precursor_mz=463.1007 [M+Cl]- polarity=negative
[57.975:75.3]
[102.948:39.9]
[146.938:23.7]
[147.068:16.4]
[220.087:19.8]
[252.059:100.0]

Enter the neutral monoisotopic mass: 428.1307
Formula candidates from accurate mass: C24H20N4O2S (+1.4 ppm), C19H21ClN8S (+3.4 ppm), C14H26FN4O6PS (+4.3 ppm), C17H23ClFN6O2P (+4.7 ppm); 117 CHNOPSFCl formulas within 5 ppm
Composition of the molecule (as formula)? C24H20N4O2S
Which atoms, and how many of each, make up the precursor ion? C24H20ClN4O2S-
Q: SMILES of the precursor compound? CC(=O)Nc1ccc(C(=O)CSc2nnc(-c3ccccc3)n2-c2ccccc2)cc1
MS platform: Orbitrap ID-X
Energy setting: 60% (normalized)
